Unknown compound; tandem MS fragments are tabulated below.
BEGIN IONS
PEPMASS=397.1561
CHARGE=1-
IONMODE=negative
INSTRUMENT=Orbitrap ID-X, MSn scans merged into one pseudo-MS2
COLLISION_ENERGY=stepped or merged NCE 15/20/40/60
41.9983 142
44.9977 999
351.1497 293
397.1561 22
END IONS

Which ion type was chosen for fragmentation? [M+HCOO]-. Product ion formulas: 351.1497 C16H23N4O3S-; 41.9983 CNO-. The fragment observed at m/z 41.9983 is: CNO-. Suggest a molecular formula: C16H24N4O3S. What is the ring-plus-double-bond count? 7. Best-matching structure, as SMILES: Cc1ccc(S(=O)(=O)N2CCC(N3CCNCC3)C2)cc1C(N)=O.
